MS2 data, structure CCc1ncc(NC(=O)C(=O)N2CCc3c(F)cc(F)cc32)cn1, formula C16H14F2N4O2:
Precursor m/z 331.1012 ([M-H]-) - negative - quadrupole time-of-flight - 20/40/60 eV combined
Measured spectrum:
107.0304 (0.028),
127.0371 (0.062),
132.0260 (0.031),
152.0318 (0.580),
154.0477 (1.000),
331.1016 (0.159)
